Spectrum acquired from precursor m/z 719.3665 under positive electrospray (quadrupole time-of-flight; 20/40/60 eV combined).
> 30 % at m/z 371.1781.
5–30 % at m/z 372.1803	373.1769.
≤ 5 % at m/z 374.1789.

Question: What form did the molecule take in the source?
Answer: [2M+Na]+
Question: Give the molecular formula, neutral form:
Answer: C16H29FN2O3S
Question: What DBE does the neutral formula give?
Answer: 3
